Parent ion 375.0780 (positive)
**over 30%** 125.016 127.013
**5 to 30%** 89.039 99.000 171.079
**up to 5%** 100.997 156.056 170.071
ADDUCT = [M+H]+
FORMULA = C18H16Cl2N4O
FRAGMENTS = 170.071 C10H8N3+; 125.016 C7H6Cl+; 89.039 C7H5+
DIAGNOSTIC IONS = 125.016 = chlorobenzyl
RDBE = 12
GROUPS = amide, benzene ring, pyridine, pyrazole, aryl chloride
SMILES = Cc1cc(C)n(-c2ccc(Cl)c(C(=O)NCc3ccc(Cl)cc3)n2)n1
INSTRUMENT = Bruker timsTOF Pro 2
COLLISION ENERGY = 60 eV
CCS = 191.4
